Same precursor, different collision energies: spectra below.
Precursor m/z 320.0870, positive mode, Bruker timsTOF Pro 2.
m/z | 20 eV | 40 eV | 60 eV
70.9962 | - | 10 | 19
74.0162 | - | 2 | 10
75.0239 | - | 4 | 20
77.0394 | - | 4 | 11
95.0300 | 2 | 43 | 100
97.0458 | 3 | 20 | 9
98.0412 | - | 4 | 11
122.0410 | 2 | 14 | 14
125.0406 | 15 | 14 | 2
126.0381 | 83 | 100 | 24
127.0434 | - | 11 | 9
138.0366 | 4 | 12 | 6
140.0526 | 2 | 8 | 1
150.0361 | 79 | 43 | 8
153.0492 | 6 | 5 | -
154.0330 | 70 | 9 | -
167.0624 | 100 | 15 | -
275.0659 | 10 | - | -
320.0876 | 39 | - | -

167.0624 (C8H8FN2O+) dominates at low energy and 95.0300 (C6H4F+) at high energy.
{"adduct": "[M+H]+", "fragments": "167.0624 C8H8FN2O+; 125.0406 C7H6FO+; 97.0458 C6H6F+; 95.0300 C6H4F+", "formula": "C15H14FN3O2S", "smiles": "CCc1nc(Cc2nc(COc3cccc(F)c3)no2)cs1", "name": "5-[(2-ethyl-1,3-thiazol-4-yl)methyl]-3-[(3-fluorophenoxy)methyl]-1,2,4-oxadiazole"}
